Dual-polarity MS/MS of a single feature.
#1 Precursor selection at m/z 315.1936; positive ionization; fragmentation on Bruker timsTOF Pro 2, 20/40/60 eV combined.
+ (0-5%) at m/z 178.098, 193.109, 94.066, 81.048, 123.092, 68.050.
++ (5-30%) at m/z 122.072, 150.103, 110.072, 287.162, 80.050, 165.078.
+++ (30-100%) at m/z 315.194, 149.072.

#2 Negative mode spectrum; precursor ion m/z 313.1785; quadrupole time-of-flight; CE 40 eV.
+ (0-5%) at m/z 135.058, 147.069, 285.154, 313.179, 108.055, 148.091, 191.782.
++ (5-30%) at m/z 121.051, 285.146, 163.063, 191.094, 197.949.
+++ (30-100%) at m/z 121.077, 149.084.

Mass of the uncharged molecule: 314.1863 from 315.1936 as [M+H]+; 314.1858 from 313.1785 as [M-H]-.
{"formula": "C16H22N6O", "fragments": "from the [M+H]+ precursor, 287.162 C14H19N6O+; 150.103 C8H12N3+; 149.072 C8H9N2O+; 122.072 C6H8N3+; 110.072 C5H8N3+", "smiles": "Cn1nc(C2CC2)cc1C(=O)NCc1nnc(C2CCC2)n1C", "name": "N-[(5-cyclobutyl-4-methyl-4H-1,2,4-triazol-3-yl)methyl]-3-cyclopropyl-1-methyl-1H-pyrazole-5-carboxamide"}
